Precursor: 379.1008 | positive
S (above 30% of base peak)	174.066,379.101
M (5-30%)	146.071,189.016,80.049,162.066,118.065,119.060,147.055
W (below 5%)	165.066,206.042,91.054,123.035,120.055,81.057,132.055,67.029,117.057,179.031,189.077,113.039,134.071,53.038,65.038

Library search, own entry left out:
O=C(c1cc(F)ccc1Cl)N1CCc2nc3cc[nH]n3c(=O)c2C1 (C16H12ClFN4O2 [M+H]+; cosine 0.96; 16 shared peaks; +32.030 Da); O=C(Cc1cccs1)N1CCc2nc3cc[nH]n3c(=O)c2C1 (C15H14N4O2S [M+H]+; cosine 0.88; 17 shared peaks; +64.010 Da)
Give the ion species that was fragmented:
[M+H]+
Formula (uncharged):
C17H13F3N4O3
What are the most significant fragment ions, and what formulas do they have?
206.042 C8H7F3NO2+; 189.016 C8H4F3O2+; 174.066 C9H8N3O+; 162.066 C8H8N3O+; 147.055 C8H7N2O+; 146.071 C8H8N3+; 118.065 C8H8N+
Calculate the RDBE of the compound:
12
Output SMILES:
O=C(c1cccc(OC(F)(F)F)c1)N1CCc2nc3cc[nH]n3c(=O)c2C1
What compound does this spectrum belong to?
7-[3-(trifluoromethoxy)benzoyl]-5,6,7,8-tetrahydropyrazolo[1,5-a]pyrido[4,3-d]pyrimidin-9(1H)-one
MS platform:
Orbitrap ID-X
Which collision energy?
NCE 20/30/60 merged
